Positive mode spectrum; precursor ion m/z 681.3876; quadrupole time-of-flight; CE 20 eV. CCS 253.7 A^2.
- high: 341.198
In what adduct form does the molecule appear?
[2M+H]+
What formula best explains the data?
C19H24N4O2
